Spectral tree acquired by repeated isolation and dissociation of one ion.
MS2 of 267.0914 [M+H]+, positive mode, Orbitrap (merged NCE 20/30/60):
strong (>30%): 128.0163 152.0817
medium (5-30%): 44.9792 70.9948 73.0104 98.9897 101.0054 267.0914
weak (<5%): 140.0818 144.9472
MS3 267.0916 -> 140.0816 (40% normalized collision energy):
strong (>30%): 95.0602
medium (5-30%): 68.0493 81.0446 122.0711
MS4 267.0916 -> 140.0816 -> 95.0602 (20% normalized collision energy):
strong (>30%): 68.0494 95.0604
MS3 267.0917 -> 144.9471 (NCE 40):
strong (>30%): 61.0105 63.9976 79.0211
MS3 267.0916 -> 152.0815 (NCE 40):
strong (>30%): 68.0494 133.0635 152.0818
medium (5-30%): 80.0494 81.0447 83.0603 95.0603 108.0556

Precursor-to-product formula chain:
C11H15N4O2S+ -(C5H5NOS)-> C6H10N3O+ -(CH3NO)-> C5H7N2+
C11H15N4O2S+ -(C4H5NOS)-> C7H10N3O+
Q: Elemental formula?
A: C11H14N4O2S
Q: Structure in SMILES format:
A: COc1nscc1CN(C)c1nccc(CO)n1
